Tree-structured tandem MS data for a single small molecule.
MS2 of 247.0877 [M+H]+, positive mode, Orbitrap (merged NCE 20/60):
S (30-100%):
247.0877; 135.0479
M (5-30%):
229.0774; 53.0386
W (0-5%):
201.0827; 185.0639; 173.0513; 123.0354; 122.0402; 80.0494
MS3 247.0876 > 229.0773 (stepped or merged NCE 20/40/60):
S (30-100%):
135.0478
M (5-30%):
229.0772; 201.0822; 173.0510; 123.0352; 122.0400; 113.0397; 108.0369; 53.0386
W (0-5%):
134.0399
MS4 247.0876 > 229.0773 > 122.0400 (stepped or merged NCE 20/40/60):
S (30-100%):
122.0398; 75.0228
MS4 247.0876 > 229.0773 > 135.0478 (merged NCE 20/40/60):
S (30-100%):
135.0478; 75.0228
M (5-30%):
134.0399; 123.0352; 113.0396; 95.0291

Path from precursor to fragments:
C13H12FN2O2+ -(H2O)-> C13H10FN2O+
1. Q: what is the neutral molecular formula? C13H11FN2O2
2. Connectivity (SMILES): O=C(O)c1nn(-c2ccccc2F)c2c1CCC2
